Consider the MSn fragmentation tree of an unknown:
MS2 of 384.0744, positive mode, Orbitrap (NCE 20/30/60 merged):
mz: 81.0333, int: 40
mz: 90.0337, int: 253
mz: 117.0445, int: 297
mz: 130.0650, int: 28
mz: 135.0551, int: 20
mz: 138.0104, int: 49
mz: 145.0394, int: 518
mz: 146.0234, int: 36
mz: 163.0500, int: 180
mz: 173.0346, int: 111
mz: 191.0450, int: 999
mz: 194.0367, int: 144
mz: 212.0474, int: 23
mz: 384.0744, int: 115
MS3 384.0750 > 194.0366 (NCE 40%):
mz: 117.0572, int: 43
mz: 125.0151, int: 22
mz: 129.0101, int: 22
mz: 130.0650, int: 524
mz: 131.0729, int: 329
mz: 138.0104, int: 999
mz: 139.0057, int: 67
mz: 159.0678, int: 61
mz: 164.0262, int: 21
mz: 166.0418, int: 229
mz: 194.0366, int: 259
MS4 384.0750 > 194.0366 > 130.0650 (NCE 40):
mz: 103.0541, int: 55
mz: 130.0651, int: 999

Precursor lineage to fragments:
C19H15ClN3O4+ -(C9H6N2O3)-> C10H9ClNO+ -(CHClO)-> C9H8N+
ADDUCT: [M+H]+
FORMULA: C19H14ClN3O4
SMILES: O=C(OC1CCN(c2ccccc2Cl)C1=O)c1n[nH]c(=O)c2ccccc12
